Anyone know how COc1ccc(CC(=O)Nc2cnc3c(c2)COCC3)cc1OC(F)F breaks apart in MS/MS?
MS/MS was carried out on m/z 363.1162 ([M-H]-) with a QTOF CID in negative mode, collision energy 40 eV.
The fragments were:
122.0368 ... 4
124.0325 ... 13
152.0275 ... 3
172.0340 ... 100
198.0129 ... 2
